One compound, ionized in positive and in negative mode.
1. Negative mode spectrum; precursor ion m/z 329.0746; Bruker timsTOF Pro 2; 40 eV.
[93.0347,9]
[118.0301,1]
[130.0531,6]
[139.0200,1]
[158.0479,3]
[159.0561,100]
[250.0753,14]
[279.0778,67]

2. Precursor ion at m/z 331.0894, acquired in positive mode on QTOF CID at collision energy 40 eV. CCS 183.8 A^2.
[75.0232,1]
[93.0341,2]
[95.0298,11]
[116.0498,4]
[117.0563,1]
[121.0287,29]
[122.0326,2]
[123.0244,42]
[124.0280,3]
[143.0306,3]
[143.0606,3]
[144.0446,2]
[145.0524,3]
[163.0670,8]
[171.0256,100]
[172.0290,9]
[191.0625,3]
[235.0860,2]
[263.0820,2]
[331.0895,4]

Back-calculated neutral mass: 330.0819 from 329.0746 as [M-H]-; 330.0821 from 331.0894 as [M+H]+.
1. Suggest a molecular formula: C17H12F2N2O3
2. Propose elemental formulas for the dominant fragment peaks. from the [M+H]+ precursor, 171.0256 C8H5F2O2+; 145.0524 C9H7NO+; 123.0244 C7H4FO+; 121.0287 C7H5O2+; 116.0498 C8H6N+
3. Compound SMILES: O=C(Nc1ccc(-c2cnco2)cc1)c1ccccc1OC(F)F
